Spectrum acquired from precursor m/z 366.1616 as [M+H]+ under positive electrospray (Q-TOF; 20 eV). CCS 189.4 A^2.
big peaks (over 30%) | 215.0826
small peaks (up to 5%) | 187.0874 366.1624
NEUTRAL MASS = 365.1540
FORMULA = C21H20FN3O2
FRAGMENTS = 215.0826 C12H11N2O2+
SMILES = O=C(CCCc1nnc(-c2ccccc2)o1)N1CCCc2cccc(F)c21
